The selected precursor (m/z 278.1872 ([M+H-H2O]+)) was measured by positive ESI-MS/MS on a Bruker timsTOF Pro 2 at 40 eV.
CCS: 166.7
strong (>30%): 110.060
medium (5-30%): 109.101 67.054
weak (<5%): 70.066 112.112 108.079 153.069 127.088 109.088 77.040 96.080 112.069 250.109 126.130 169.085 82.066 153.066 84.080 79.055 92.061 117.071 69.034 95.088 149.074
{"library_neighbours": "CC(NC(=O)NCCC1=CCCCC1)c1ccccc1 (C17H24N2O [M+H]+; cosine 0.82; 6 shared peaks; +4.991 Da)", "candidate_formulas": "C8H25N9OS (+0.7 ppm), C15H25N3O3 (+3.0 ppm), C10H23F2N7O (-9.2 ppm); 14 CHNOPSFCl formulas within 10 ppm", "formula": "C15H25N3O3", "groups": "urea", "name": "3-[(4,5-dimethyl-1,3-oxazol-2-yl)methyl]-1-(2,2,5,5-tetramethyloxolan-3-yl)urea", "smiles": "o1c(CNC(=O)NC2CC(C)(C)OC2(C)C)nc(C)c1C"}
